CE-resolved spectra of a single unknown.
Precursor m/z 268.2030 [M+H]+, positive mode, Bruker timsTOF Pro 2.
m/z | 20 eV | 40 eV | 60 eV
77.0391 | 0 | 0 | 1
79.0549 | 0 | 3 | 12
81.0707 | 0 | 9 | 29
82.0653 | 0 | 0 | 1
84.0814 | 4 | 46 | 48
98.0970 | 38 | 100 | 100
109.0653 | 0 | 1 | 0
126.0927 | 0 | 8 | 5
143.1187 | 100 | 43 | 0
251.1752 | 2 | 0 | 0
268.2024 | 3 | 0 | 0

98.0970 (C6H12N+) becomes the base peak at high energy, while 143.1187 (C7H15N2O+) holds that role at low energy.
{"formula": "C14H25N3O2", "smiles": "CC(=O)NC1CCCN(C(=O)C2(N)CCCCC2)C1"}
